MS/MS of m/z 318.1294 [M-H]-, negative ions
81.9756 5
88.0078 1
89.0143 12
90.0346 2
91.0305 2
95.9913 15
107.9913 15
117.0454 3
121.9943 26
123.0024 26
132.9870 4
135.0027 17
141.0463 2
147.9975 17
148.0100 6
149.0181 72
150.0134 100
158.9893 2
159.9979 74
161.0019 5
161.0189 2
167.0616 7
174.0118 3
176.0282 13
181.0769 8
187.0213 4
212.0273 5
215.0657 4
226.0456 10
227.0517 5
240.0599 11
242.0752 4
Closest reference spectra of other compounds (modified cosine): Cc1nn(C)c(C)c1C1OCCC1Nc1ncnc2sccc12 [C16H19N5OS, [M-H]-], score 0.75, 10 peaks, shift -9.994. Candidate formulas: C13H22FN3O3S (+0.3 ppm), C15H26ClNO2S (-1.9 ppm), C14H15F2N7 (+3.1 ppm), C16H21N3O2S (+3.8 ppm), C14H23FNO4P (+5.7 ppm); 43 CHNOPSFCl formulas within 10 ppm. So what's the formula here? C16H21N3O2S. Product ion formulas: 240.0599 C13H10N3S-, 226.0456 C12H8N3S-, 176.0282 C8H6N3S-, 159.9979 C7H2N3S-, 150.0134 C6H4N3S-, 149.0181 C7H5N2S-, 147.9975 C6H2N3S-, 135.0027 C6H3N2S-. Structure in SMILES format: CCOC1CC(Nc2ncnc3sccc23)C12CCOCC2. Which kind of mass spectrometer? Bruker timsTOF Pro 2. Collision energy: 60 eV. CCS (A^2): 178.5.
